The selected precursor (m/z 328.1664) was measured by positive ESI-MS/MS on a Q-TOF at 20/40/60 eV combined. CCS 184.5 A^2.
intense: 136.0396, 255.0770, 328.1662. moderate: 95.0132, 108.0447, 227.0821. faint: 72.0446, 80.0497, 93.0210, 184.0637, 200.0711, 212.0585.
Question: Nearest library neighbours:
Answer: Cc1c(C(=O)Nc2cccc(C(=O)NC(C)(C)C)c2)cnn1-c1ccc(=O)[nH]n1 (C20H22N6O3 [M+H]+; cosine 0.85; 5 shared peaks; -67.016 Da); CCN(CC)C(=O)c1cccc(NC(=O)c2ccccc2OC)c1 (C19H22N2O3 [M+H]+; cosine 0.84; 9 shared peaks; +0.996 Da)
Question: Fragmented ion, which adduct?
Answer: [M+H]+
Question: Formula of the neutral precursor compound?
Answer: C18H21N3O3
Question: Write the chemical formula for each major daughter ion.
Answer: 255.0770 C14H11N2O3+, 136.0396 C7H6NO2+, 108.0447 C6H6NO+
Question: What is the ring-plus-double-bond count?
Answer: 10
Question: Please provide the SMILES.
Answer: O=C(c1cccc(NC(=O)c2ccc(OC)nc2)c1)N(CC)CC
Question: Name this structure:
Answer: N-[3-(diethylcarbamoyl)phenyl]-6-methoxypyridine-3-carboxamide
